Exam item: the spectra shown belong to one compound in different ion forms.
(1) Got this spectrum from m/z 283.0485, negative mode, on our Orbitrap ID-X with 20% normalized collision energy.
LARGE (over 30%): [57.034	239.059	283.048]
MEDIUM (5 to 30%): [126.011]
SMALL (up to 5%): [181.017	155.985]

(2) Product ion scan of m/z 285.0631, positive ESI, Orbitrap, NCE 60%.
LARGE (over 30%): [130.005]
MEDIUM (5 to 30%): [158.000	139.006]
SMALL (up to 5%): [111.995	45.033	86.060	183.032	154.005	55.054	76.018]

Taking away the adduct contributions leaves 284.0558 from 283.0485 as [M-H]-; 284.0558 from 285.0631 as [M+H]+.
MolecularFormula: C12H13ClN2O4
Which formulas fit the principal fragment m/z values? from the [M-H]- precursor, 239.059 C11H12ClN2O2-; 181.017 C8H6ClN2O-; 57.034 C3H5O-
Candidate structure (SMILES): O=C(O)CC1COCCN1C(=O)c1ccc(Cl)cn1
What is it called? 2-[4-(5-chloropyridine-2-carbonyl)morpholin-3-yl]acetic acid
